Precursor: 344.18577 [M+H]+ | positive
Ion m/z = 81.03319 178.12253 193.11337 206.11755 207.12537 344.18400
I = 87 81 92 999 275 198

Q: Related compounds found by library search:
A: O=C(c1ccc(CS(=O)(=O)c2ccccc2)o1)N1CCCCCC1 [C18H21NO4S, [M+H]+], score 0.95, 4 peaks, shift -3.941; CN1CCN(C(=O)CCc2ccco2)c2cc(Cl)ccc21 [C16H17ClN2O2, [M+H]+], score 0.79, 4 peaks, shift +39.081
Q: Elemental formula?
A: C20H25NO4
Q: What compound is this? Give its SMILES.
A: CCOc1ccc(OCc2ccc(C(=O)N3CCC(C)CC3)o2)cc1
Q: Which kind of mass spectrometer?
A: Orbitrap ID-X
Q: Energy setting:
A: 20% (normalized)
